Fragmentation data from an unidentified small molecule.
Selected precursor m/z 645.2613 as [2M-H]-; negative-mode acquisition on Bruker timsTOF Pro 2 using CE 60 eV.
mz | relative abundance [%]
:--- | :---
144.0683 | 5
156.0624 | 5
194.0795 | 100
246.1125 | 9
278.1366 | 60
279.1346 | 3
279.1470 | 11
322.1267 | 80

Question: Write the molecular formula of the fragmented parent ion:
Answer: C28H39F6N2O8-
Question: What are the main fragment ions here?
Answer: 322.1267 C14H19F3NO4-, 194.0795 C8H11F3NO-, 156.0624 C8H8F2N-, 144.0683 C6H10NO3-
Question: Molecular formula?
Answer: C14H20F3NO4
Question: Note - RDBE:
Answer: 4
Question: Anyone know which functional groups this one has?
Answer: carboxylic acid; amide; methoxy; pyrrolidine; trifluoromethyl
Question: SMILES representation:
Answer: FC(F)(F)C1CCCC(C(=O)N2CCC(OC)(C(=O)O)C2)C1
Question: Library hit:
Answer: 3-methoxy-1-[3-(trifluoromethyl)cyclohexanecarbonyl]pyrrolidine-3-carboxylic acid
